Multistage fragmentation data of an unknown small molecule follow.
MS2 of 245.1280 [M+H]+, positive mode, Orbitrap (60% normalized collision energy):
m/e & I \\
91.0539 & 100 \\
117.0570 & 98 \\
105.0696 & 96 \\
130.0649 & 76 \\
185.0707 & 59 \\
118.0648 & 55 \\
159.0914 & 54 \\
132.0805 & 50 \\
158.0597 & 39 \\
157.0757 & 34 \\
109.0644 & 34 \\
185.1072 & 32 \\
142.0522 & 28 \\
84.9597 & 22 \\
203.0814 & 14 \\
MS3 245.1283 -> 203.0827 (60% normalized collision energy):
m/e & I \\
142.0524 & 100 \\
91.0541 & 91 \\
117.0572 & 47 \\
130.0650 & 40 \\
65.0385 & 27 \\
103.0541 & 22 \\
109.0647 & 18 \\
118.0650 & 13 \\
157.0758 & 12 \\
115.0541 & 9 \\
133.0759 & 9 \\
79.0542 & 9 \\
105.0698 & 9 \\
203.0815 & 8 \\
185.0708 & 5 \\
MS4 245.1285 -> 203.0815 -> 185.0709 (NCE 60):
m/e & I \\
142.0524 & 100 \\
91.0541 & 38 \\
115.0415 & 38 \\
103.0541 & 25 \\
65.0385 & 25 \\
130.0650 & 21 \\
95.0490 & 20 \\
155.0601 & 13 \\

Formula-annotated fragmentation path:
C14H17N2O2+ -(C3H6)-> C11H11N2O2+ -(H2O)-> C11H9N2O+
Formula	C14H16N2O2
Smiles	Cc1ccc(-n2ncc(C(=O)O)c2C(C)C)cc1
